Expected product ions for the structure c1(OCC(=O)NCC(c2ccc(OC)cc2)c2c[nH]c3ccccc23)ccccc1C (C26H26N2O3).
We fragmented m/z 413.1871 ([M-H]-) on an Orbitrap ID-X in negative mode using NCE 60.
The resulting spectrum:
HIGH: 106.0655 [C7H8N-], 107.0495 [C7H7O-], 220.0759 [C15H10NO-] | LOW: 116.0499 [C8H6N-], 164.0707 [C9H10NO2-]
